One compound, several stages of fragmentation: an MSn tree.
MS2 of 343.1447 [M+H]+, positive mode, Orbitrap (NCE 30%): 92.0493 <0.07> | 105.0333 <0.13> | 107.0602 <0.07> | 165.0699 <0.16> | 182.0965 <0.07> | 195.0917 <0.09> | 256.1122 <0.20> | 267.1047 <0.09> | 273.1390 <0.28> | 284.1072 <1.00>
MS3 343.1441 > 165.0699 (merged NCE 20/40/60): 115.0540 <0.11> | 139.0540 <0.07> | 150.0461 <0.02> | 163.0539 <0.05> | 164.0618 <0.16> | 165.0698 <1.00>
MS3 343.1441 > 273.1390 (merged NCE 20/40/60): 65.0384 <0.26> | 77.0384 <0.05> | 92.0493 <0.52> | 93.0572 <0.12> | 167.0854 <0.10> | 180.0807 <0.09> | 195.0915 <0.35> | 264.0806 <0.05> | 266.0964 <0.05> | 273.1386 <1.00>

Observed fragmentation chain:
C22H19N2O2+ -(C9H10N2O2)-> C13H9+
C22H19N2O2+ -(C3H2O2)-> C19H17N2+
{"formula": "C22H18N2O2", "smiles": "CC1=NN(c2ccccc2)C(=O)C(c2ccccc2)(c2ccccc2)O1"}
